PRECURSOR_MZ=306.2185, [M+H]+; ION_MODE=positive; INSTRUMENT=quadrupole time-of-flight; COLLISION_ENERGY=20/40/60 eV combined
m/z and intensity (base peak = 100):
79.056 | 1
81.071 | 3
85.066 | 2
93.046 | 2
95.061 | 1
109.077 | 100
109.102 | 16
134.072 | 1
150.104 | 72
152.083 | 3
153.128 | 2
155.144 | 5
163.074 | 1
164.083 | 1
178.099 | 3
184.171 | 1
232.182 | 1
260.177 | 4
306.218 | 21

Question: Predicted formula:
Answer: C17H27N3O2
Question: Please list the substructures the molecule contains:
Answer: amide; pyrimidine
Question: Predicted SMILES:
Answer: C1(CC)(CC)C(OCC)CC1N(C)C(=O)c1ccnc(C)n1
